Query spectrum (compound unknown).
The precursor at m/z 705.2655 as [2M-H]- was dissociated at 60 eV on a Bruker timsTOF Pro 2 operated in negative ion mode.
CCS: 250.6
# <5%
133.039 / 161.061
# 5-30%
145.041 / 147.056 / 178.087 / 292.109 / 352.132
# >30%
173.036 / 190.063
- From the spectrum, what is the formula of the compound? C19H19N3O4
- In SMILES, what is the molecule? c12ccccc1[nH]c(=O)n2CC(=O)NC(CC(=O)O)c1ccccc1C
- What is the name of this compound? 3-(2-methylphenyl)-3-[2-(2-oxo-2,3-dihydro-1H-1,3-benzodiazol-1-yl)acetamido]propanoic acid
